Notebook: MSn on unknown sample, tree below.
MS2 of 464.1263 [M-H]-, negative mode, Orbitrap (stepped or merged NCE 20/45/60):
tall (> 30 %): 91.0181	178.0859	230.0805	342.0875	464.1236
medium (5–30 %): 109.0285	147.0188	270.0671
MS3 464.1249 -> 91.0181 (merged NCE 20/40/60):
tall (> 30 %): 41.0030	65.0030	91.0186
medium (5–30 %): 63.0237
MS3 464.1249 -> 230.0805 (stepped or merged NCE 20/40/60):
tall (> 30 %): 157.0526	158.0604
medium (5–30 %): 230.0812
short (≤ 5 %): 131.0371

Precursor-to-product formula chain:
C26H23ClNO5- -(C20H20ClNO4)-> C6H3O-
formula: C26H24ClNO5
smiles: CCOC(=O)C1=C(C)NC2=C(C(=O)CC(c3ccc(Cl)cc3)C2)C1c1ccc2c(c1)OCO2
